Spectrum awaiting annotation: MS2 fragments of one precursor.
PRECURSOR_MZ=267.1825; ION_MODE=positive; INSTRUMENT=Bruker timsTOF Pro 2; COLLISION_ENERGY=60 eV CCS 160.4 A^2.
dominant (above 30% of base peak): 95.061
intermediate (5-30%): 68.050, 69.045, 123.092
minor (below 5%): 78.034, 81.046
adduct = [M+H]+
neutral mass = 266.1743
formula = C13H22N4O2
groups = amide; tertiary amine; morpholine; pyrazole
smiles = CCn1cc(CCN2CCOC(C)C2C(N)=O)cn1
